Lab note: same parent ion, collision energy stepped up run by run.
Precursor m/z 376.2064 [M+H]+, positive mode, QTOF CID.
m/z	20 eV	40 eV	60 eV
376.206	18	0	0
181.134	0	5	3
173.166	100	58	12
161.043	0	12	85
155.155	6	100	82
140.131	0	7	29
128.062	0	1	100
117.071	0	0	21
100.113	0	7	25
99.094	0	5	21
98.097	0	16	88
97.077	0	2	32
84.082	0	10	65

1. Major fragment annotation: 173.166 C9H21N2O+, 161.043 C10H9S+, 155.155 C9H19N2+, 140.131 C8H16N2+, 100.113 C6H14N+, 99.094 C5H11N2+, 98.097 C6H12N+, 97.077 C5H9N2+
2. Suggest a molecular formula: C20H29N3O2S
3. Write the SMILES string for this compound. CC1CN(C(=O)NCCc2csc3ccccc23)CCN1CC(C)(C)O
